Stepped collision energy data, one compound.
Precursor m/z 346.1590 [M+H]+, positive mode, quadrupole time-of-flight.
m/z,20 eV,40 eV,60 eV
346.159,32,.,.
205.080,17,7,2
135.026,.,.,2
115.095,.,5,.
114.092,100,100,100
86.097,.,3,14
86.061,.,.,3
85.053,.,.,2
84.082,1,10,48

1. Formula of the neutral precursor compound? C18H23N3O2S
2. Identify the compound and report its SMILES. CCc1ccc(-c2csc(NC(=O)C3COCCN3CC)n2)cc1
3. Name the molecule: 4-ethyl-N-[4-(4-ethylphenyl)-1,3-thiazol-2-yl]morpholine-3-carboxamide
